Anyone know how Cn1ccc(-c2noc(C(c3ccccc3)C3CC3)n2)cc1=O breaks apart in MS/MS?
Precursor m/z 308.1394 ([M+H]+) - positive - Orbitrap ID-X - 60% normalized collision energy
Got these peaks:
TALL (over 30%): m/z 135.0552 151.0502
MEDIUM (5 to 30%): m/z 91.0540 [C7H7+]
SHORT (up to 5%): m/z 131.0855 [C10H11+] 109.0521 [C6H7NO+] 116.0618 [C9H8+] 129.0698 [C10H9+] 121.0394 [C6H5N2O+] 108.0316 80.0492 [C5H6N+]
